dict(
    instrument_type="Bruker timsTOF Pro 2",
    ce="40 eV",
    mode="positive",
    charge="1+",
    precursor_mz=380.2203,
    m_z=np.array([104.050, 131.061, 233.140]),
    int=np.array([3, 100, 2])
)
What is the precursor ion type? [M+H]+. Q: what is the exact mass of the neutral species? 379.2121. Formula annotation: C20H25N7O. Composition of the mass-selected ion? C20H26N7O+. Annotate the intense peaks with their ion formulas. 131.061 C8H7N2+. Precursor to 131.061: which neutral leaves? C12H19N5O. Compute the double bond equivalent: 12. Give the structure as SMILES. CNC(=O)c1nc(C)c(C)c(N2CCC(NCc3cccn4nccc34)C2)n1.
